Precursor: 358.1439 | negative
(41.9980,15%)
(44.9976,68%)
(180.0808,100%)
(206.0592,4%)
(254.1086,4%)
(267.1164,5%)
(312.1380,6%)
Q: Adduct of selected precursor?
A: [M+HCOO]-
Q: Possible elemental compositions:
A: C8H24N7O2PS (+2.3 ppm), C22H19NO (-3.1 ppm), C14H21ClFN5 (-4.0 ppm); 17 CHNOPSFCl formulas within 5 ppm
Q: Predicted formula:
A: C22H19NO
Q: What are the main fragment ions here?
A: 312.1380 C22H18NO-, 180.0808 C13H10N-, 41.9980 CNO-
Q: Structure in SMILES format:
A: O=C(CCc1ccccc1)Nc1ccc2c(c1)Cc1ccccc1-2
Q: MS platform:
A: Orbitrap ID-X
Q: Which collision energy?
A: 60% (normalized)
